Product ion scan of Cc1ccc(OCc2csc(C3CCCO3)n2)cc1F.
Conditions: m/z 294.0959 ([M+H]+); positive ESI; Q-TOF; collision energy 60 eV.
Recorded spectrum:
70.995 11
71.049 100 C4H7O+
78.034 6
98.006 4 C4H4NS+
99.014 4 C4H5NS+
117.058 4
150.038 71
CCS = 165.8
